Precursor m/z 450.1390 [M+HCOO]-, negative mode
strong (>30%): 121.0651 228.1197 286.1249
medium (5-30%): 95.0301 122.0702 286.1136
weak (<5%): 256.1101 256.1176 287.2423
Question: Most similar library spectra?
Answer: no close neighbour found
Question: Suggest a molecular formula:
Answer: C21H24FNO4S
Question: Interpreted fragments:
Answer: 286.1249 C17H17FNO2-; 228.1197 C15H15FN-; 121.0651 C8H9O-; 95.0301 C6H4F-
Question: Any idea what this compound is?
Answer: 2-(2,3-dimethylphenoxy)-N-(1,1-dioxo-1lambda6-thiolan-3-yl)-N-[(4-fluorophenyl)methyl]acetamide
Question: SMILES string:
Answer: Cc1cccc(OCC(=O)N(Cc2ccc(F)cc2)C2CCS(=O)(=O)C2)c1C
Question: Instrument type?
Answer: Bruker timsTOF Pro 2
Question: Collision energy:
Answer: 40 eV
Question: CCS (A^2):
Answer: 205.3
